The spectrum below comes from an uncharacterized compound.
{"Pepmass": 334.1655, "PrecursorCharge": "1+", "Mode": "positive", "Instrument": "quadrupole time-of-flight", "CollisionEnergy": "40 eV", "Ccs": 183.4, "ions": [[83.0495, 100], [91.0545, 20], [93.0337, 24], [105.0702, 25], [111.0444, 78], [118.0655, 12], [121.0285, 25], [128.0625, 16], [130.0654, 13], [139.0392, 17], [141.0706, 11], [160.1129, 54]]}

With [M+H]+ as the ion type, we get M = 334.1655 - 1.0073 = 333.1582.
Only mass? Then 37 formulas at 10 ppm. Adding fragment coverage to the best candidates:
C18H23NO5 +1.8 ppm, 100%
C16H20FN5O2 -5.6 ppm, 100%
C17H24N3O2P -7.2 ppm, 100%
C14H19N7O3 +9.9 ppm, 100%
Fragments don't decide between C18H23NO5 and C14H19N7O3 here. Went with C18H23NO5 (+1.8 ppm, RDBE 8).
Annotated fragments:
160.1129 C11H14N+, loss of C7H10O5
139.0392 C7H7O3+, loss of C11H17NO2
128.0625 C10H8+, loss of C8H16NO5
121.0285 C7H5O2+, loss of C11H19NO3
111.0444 C6H7O2+, loss of C12H17NO3
105.0702 C8H9+, loss of C10H15NO5
93.0337 C6H5O+, loss of C12H19NO4
91.0545 C7H7+, loss of C11H17NO5; benzyl/tropylium
83.0495 C5H7O+, loss of C13H17NO4
Q: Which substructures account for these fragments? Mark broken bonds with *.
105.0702 *CC(*)c1ccccc1
91.0545 *C(*)c1ccccc1
These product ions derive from CC1CN(C(=O)C2=CC(O)C(O)C(O)C2)CC(c2ccccc2)O1, molecular formula C18H23NO5.
